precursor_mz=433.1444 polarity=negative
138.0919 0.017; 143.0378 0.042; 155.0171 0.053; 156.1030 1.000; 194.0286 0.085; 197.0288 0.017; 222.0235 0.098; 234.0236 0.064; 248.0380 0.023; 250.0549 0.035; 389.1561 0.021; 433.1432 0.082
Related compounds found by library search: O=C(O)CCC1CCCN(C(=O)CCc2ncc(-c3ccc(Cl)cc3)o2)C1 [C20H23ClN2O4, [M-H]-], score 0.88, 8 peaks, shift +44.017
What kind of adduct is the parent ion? [M-H]-
Assigned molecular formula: C21H26N2O6S
Top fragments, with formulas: 234.0236 C11H8NO3S-; 222.0235 C10H8NO3S-; 194.0286 C9H8NO2S-; 156.1030 C8H14NO2-; 155.0171 C7H7O2S-
Predicted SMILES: CS(=O)(=O)c1ccc(-c2cnc(CCC(=O)N3CCCC(CCC(=O)O)C3)o2)cc1
MS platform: Bruker timsTOF Pro 2
Which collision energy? 40 eV
Collision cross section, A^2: 200.9
